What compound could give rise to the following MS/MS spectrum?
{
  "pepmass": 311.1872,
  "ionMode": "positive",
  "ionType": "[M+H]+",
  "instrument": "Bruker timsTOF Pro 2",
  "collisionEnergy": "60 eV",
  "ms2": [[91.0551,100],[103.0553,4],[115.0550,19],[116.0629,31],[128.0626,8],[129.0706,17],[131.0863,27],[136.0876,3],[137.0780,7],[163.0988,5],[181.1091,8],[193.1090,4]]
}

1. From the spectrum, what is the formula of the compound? C18H22N4O
2. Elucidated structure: c1ccc2c(c1)CCC2CNc1cc(N2CCOCC2)ncn1
3. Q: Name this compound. N-[(2,3-dihydro-1H-inden-1-yl)methyl]-6-(morpholin-4-yl)pyrimidin-4-amine
